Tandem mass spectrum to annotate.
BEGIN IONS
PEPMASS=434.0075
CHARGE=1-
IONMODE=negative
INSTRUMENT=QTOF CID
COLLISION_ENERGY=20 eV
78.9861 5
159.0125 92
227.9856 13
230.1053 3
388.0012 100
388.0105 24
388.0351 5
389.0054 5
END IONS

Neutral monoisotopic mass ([M+HCOO]-): 434.0075 - 44.9982 = 389.0093 Da
The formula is C15H17BrFNO3S (-0.9 ppm, RDBE 7).
Given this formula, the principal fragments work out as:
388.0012 C15H16BrFNO3S-, loss of formic acid from the adduct (CH2O2)
159.0125 C6H7O3S-, loss of C10H11BrFNO2
78.9861 CH3O2S-, loss of C15H15BrFNO3
The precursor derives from 3-[2-(7-bromo-5-fluoro-1,2,3,4-tetrahydroquinolin-1-yl)-2-oxoethyl]-1lambda6-thiolane-1,1-dione (C15H17BrFNO3S), SMILES O=C(CC1CCS(=O)(=O)C1)N1CCCc2c(F)cc(Br)cc21.
